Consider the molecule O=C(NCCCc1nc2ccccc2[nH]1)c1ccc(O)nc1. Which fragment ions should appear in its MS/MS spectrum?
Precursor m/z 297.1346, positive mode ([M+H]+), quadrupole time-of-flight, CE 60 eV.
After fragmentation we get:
strong (>30%): 94.0292 [C5H4NO+] 122.0244 [C6H4NO2+] 131.0608 [C8H7N2+] 159.0925 [C10H11N2+]
medium (5-30%): 66.0340 [C4H4N+] 92.0497 119.0609 [C7H7N2+] 145.0761 [C9H9N2+]
CCS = 173.1
